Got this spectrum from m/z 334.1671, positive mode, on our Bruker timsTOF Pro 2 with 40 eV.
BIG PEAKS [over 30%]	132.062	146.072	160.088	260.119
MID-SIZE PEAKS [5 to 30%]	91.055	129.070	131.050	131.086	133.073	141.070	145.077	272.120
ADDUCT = [M+H]+
FORMULA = C19H19N5O
FRAGMENTS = 141.070 C11H9+; 131.086 C10H11+; 131.050 C9H7O+; 129.070 C10H9+; 91.055 C7H7+
SMILES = c1ccc2c(c1)C1(CCN(c3nnnn3-c3ccc(C)cc3)C1)OC2
